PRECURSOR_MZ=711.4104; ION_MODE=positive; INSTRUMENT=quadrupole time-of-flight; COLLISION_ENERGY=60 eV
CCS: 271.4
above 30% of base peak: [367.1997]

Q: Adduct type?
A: [2M+Na]+
Q: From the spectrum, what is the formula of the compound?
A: C20H28N2O3
